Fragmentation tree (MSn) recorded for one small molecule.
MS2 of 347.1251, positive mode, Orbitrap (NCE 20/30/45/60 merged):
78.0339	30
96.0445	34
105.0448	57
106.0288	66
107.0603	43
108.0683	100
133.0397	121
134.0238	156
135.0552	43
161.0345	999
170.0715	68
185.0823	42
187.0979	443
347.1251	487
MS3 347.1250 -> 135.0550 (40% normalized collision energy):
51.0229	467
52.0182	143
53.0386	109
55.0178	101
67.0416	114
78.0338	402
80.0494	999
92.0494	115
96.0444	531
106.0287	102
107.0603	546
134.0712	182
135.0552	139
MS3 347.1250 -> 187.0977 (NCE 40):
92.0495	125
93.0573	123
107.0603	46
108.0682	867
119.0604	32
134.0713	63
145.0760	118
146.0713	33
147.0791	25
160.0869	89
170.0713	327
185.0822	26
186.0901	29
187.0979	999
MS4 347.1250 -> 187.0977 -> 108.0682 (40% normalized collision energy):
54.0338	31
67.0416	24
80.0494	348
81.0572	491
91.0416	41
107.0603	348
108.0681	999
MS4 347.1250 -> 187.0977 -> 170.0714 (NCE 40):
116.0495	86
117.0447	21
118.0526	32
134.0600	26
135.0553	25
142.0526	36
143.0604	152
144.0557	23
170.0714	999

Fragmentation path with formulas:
C18H15N6O2+ -(C11H8N4O)-> C7H7N2O+
C18H15N6O2+ -(C8H4N2O2)-> C10H11N4+ -(C4H3N2)-> C6H8N2+
C18H15N6O2+ -(C8H4N2O2)-> C10H11N4+ -(H3N)-> C10H8N3+
Ion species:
[M+H]+
Elemental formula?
C18H14N6O2
Elucidated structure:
c1ccc(-c2[nH]ncc2C(=O)Nc2ccc(Nc3ncccn3)cc2)o1
